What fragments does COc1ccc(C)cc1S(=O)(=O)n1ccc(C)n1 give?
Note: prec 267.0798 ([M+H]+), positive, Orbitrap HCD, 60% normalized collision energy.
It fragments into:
# ProductMz	Int.
119.060	4
109.064	10
106.041	3
105.044	5
105.033	3
95.049	23
93.070	4
91.054	100
78.046	3
77.038	6
65.038	17
